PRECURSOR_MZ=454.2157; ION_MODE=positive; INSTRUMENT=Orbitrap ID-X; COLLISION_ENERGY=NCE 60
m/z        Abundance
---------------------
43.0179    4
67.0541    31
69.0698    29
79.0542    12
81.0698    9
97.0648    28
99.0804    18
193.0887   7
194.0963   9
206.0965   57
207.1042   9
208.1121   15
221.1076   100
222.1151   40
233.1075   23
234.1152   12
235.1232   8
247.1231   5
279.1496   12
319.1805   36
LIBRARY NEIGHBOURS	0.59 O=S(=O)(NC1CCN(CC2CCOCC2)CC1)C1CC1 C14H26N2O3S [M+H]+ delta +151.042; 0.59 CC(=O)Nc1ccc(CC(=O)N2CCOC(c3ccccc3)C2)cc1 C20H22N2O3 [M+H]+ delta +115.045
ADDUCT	[M+H]+
CANDIDATE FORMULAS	C25H31N3O3S (-0.4 ppm), C13H31F3N7O5P (+1.7 ppm), C17H35F3NO7P (-4.2 ppm); 79 CHNOPSFCl formulas within 5 ppm
FORMULA	C25H31N3O3S
FRAGMENTS	319.1805 C21H23N2O+, 233.1075 C16H13N2+, 221.1076 C15H13N2+, 206.0965 C15H12N+, 99.0804 C6H11O+, 97.0648 C6H9O+, 69.0698 C5H9+, 67.0541 C5H7+
SMILES	N(CC1CCOCC1)c1cc(CN2CCS(=O)(=O)CC2)cc2cc(-c3ccccc3)[nH]c12
